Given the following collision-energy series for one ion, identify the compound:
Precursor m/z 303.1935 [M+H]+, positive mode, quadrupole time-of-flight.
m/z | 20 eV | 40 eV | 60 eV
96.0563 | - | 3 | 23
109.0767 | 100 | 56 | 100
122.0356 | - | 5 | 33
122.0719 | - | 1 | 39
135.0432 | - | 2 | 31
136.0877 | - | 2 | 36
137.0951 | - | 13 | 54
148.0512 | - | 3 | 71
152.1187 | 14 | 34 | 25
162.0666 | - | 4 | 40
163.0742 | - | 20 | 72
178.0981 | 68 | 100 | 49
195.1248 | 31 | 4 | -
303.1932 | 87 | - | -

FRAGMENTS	195.1248 C9H15N4O+, 178.0981 C9H12N3O+, 162.0666 C8H8N3O+, 152.1187 C8H14N3+, 148.0512 C7H6N3O+, 136.0877 C7H10N3+, 122.0719 C6H8N3+, 122.0356 C5H4N3O+
FORMULA	C15H22N6O
SMILES	CC(NC(=O)Nc1cnc(C(C)(C)C)nc1)c1cnn(C)c1
